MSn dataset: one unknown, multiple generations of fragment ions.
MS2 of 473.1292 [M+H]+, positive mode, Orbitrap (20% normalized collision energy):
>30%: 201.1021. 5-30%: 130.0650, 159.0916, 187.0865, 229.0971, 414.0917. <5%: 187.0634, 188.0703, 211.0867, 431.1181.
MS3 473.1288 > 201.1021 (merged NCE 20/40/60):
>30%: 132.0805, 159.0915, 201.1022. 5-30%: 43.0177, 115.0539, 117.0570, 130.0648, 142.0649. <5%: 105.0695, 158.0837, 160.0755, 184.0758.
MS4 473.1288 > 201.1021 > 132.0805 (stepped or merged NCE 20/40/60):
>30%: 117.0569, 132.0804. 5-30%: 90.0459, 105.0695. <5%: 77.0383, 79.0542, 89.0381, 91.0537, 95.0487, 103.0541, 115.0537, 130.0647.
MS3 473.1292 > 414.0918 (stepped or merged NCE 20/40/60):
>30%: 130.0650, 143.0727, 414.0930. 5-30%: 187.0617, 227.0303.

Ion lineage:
C22H19F6N2O3+ -(C10H6F6O2)-> C12H13N2O+ -(C3H3NO)-> C9H10N+
C22H19F6N2O3+ -(C2H5NO)-> C20H14F6NO2+
- Based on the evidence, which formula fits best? C22H18F6N2O3
- Classification: Organic acids and derivatives > Carboxylic acids and derivatives > Amino acids, peptides, and analogues
- Structure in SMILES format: CC(=O)NC(Cc1c[nH]c2ccccc12)C(=O)OCc1cc(C(F)(F)F)cc(C(F)(F)F)c1
